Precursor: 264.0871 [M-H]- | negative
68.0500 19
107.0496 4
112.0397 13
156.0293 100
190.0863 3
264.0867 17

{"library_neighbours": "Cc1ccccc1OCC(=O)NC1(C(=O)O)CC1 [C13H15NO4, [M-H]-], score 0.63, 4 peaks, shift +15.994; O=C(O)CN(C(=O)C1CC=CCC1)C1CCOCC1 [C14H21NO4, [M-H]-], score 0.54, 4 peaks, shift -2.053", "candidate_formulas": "C8H16ClN5O3 (+0.8 ppm), C11H17F2NO2S (-1.6 ppm), C13H15NO5 (-2.4 ppm); 7 CHNOPSFCl formulas within 5 ppm", "formula": "C13H15NO5", "rdbe": "7", "smiles": "N1(C(=O)OCc2ccccc2)CCOCC1C(=O)O", "instrument": "Orbitrap ID-X", "collision_energy": "NCE 15%"}
